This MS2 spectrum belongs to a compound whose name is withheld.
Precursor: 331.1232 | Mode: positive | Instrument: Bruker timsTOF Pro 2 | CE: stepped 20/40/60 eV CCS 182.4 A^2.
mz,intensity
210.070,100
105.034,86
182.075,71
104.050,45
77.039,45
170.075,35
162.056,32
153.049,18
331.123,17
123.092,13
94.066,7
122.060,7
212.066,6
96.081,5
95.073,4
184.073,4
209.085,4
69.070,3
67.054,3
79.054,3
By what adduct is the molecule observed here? [M+H]+. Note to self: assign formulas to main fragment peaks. 210.070 C9H12N3OS+, 182.075 C8H12N3S+, 105.034 C7H5O+, 104.050 C7H6N+, 77.039 C6H5+. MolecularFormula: C16H18N4O2S. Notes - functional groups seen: amide, imide, thioether, benzene ring. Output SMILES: O=C(CSc1nnc(C2CCCC2)[nH]1)NC(=O)c1ccccc1.
